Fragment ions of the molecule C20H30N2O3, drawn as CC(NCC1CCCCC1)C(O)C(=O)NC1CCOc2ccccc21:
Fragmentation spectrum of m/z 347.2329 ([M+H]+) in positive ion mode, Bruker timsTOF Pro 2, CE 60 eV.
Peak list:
HIGH at m/z 105.0704 [C8H9+]; 133.0655 [C9H9O+].
MID at m/z 77.0392 [C6H5+]; 79.0545 [C6H7+]; 97.1016 [C7H13+]; 103.0548 [C8H7+]; 140.1439 [C9H18N+].
LOW at m/z 91.0548 [C7H7+]; 115.0548 [C9H7+].
